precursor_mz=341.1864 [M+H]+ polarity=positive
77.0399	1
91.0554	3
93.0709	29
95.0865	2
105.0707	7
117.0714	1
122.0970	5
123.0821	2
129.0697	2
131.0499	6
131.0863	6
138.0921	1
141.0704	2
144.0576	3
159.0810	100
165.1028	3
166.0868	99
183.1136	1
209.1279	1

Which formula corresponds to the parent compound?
C20H24N2O3
What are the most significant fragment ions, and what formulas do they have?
166.0868 C9H12NO2+, 159.0810 C11H11O+, 144.0576 C10H8O+, 131.0863 C10H11+, 131.0499 C9H7O+, 122.0970 C8H12N+, 105.0707 C8H9+, 93.0709 C7H9+
Identify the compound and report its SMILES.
Cc1c(C(C)NC(=O)N2CC3CC4CC3C2C4O)oc2ccccc12
Which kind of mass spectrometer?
Bruker timsTOF Pro 2
Which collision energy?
40 eV
Collision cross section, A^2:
259.1
